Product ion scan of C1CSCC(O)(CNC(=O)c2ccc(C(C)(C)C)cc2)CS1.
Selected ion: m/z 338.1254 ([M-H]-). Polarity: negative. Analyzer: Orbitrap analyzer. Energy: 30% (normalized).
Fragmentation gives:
MZ	relative abundance	assignment
58.995	1000	C2H3S-
176.107	69	C11H14NO-
214.122	84	C14H16NO-
230.117	370	C14H16NO2-
232.133	563	C14H18NO2-
244.133	163	C15H18NO2-
260.110	422	C15H18NOS-
278.121	404	C15H20NO2S-
292.082	70	C15H18NOS2-
320.114	141	C17H22NOS2-
